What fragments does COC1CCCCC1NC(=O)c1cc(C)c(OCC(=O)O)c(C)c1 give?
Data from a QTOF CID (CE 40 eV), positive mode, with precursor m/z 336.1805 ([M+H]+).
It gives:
207.0657 100 C11H11O4+
149.0601 68 C9H9O2+
137.0604 7 C8H9O2+
148.0523 7 C9H8O2+
120.0572 5 C8H8O+
121.0652 4 C8H9O+
135.0804 4 C9H11O+
105.0703 2 C8H9+
